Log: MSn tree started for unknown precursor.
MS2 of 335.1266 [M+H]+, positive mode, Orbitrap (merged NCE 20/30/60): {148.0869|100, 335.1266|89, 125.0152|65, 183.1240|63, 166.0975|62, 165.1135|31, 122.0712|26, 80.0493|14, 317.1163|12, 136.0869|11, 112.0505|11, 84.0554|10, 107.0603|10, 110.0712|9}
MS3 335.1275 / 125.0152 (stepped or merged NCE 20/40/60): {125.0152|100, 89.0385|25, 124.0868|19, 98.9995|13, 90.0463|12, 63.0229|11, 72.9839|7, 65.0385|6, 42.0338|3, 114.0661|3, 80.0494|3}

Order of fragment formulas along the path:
C16H20ClN4O2+, minus C9H14N4O2 gives C7H6Cl+
Formula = C16H19ClN4O2
Smiles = Cc1nc(C2CCC(CNC(=O)Cc3ccccc3Cl)O2)n[nH]1
